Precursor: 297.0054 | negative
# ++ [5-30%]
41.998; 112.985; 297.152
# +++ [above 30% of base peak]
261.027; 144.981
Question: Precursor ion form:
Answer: [M+Cl]-
Question: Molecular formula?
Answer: C9H11ClN2O5
Question: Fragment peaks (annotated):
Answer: 261.027 C9H10ClN2O5-; 144.981 C4H2ClN2O2-; 41.998 CNO-
Question: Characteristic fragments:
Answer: 41.998 = cyanate
Question: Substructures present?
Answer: alcohol, pyrimidine, aryl chloride
Question: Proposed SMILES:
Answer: O=c1[nH]c(=O)n(C2CC(O)C(CO)O2)cc1Cl
Question: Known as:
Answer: 5-Chloro-2'-deoxyuridine
Question: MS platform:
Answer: Orbitrap ID-X
Question: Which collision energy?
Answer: NCE 15/20/60 merged
